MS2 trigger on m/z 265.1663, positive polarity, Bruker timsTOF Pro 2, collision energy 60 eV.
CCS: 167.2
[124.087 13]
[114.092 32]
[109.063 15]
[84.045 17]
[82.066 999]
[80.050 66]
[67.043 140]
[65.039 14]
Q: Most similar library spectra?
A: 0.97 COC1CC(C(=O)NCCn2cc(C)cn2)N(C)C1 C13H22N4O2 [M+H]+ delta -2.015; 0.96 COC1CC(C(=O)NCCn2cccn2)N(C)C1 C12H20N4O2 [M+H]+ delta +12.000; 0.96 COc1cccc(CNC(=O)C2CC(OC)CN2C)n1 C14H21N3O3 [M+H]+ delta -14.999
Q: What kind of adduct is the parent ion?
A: [M+H]+
Q: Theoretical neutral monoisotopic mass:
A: 264.1586
Q: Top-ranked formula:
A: C13H20N4O2
Q: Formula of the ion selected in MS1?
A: C13H21N4O2+
Q: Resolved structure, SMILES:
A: CCc1ncc(NC(=O)C2CC(OC)CN2C)cn1
